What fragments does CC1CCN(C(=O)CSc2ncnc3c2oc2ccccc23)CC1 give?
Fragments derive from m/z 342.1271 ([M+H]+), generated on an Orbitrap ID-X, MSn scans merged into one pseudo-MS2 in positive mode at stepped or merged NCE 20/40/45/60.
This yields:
#mass,height
215.0275,999
342.1266,665
243.0224,607
169.0396,383
175.0086,316
114.0337,266
98.0964,252
171.0553,185
56.0495,160
141.0446,134
112.1119,110
156.0841,56
100.1120,52
188.0165,47
115.0415,47
70.0650,38
